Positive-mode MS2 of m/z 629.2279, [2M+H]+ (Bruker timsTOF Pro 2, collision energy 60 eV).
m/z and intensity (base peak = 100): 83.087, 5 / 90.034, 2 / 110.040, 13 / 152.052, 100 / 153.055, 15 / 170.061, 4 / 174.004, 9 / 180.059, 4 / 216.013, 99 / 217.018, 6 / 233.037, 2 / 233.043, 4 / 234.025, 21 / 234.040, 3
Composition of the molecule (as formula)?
C14H19FN2O3S
Which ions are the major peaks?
216.013 C8H7FNO3S+; 110.040 C6H5FN+; 83.087 C6H11+
Write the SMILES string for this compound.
CC(=O)Nc1cc(S(=O)(=O)NC2CCCC2C)ccc1F
Proposed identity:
N-{2-fluoro-5-[(2-methylcyclopentyl)sulfamoyl]phenyl}acetamide
